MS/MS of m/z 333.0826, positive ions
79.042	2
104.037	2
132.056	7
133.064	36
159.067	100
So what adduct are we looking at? [M+H]+
Predicted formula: C15H13FN4O2S
Can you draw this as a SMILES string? Cc1cc(S(=O)(=O)Nc2cnccc2-n2cccn2)ccc1F
Instrument: Bruker timsTOF Pro 2
Energy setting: 40 eV
